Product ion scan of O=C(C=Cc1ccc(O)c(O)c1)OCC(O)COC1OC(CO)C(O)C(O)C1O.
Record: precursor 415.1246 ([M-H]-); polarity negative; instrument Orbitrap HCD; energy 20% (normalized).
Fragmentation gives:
#peak_mz,norm. int.,annotation
44.9976,0.093,CHO2-
135.0443,0.081,C8H7O2-
161.0237,0.084,C9H5O3-
179.0342,0.072,C9H7O4-
415.1245,1.000,C18H23O11-
